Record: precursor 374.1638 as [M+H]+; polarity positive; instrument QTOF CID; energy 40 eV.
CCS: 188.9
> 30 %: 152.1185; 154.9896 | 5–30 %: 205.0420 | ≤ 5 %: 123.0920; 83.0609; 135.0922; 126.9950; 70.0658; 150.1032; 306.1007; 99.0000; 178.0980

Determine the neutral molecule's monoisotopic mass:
373.1557
Precursor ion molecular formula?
C20H25ClN3O2+
Formula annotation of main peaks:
205.0420 C12H10ClO+; 154.9896 C7H4ClO2+; 152.1185 C8H14N3+
Any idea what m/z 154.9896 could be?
C7H4ClO2+
Precursor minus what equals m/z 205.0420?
C8H15N3O
What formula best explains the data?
C20H24ClN3O2
RDBE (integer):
10
Present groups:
amide; benzene ring; piperidine; pyrazole; aryl chloride
Which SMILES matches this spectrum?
O=C(c1cc(Cl)ccc1OC1CCCC1)N1CCCC(c2ccn[nH]2)C1
